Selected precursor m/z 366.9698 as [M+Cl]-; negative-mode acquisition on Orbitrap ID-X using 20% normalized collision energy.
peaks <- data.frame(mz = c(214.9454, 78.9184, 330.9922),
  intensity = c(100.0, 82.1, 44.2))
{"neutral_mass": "332.0008", "formula": "C11H13BrN2O5", "fragments": "330.9922 C11H12BrN2O5-; 214.9454 C6H4BrN2O2-; 78.9184 Br-", "rdbe": "6", "class": "Pyrimidine nucleosides / Pyrimidine 2-deoxyribonucleosides", "groups": "alcohol, pyrimidine", "smiles": "C(=CBr)c1cn(C2CC(O)C(CO)O2)c(=O)[nH]c1=O", "name": "Brivudine"}
